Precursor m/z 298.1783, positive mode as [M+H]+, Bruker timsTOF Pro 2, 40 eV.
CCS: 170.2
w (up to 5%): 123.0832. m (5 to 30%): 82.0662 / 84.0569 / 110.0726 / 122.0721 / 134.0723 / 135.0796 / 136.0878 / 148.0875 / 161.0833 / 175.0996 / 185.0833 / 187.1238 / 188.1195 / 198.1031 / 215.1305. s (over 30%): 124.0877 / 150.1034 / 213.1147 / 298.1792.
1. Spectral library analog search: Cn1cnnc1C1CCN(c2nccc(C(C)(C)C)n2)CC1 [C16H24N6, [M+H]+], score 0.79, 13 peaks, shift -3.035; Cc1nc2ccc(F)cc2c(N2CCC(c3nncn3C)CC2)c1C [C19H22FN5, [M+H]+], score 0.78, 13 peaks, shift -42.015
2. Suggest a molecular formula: C15H19N7
3. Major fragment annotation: 213.1147 C12H13N4+; 198.1031 C12H12N3+; 150.1034 C8H12N3+; 134.0723 C7H8N3+; 124.0877 C6H10N3+
4. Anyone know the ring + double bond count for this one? 10
5. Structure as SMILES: Cc1nnc(N2CCC(c3nncn3C)CC2)c(C#N)c1C
